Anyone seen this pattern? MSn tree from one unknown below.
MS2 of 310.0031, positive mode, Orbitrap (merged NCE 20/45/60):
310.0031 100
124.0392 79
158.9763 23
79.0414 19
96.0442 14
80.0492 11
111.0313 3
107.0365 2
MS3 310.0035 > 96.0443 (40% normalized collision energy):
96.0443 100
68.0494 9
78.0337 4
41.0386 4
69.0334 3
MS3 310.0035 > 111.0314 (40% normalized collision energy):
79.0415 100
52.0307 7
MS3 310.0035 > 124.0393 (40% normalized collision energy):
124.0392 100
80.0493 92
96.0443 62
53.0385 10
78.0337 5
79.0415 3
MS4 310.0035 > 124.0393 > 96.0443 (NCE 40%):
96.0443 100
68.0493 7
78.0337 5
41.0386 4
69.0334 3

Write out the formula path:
C14H10Cl2NO3+ -(C9H4Cl2O2)-> C5H6NO+
C14H10Cl2NO3+ -(C8H4Cl2O)-> C6H6NO2+ -(CO)-> C5H6NO+
1. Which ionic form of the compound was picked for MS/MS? [M+H]+
2. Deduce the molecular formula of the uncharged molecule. C14H9Cl2NO3
3. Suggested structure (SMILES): O=C(COC(=O)c1ccncc1)c1ccc(Cl)c(Cl)c1
4. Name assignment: 2-(3,4-dichlorophenyl)-2-oxoethyl isonicotinate
